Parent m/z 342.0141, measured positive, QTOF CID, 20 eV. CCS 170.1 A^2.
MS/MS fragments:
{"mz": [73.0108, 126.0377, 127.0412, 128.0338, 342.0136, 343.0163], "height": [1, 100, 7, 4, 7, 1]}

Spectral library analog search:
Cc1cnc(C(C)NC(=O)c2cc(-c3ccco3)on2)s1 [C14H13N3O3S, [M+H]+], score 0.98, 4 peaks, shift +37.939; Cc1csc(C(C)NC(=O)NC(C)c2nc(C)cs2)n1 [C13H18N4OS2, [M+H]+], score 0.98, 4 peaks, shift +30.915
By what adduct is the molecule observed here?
[M+H]+
Candidate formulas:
C16H5F2N3O2S (-0.7 ppm), C13H4ClN7O3 (+1.2 ppm), C11H8F4NO5P (-2.3 ppm), C13H12ClN3O2S2 (+2.6 ppm), C19H7N3S2 (-3.9 ppm); 111 CHNOPSFCl formulas within 10 ppm
Provide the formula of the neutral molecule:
C13H12ClN3O2S2
Peak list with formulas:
126.0377 C6H8NS+
Detected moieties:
nitrile; sulfonamide; benzene ring; thiazole; aryl chloride
Can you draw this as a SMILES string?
Cc1cnc(C(C)NS(=O)(=O)c2cc(Cl)ccc2C#N)s1
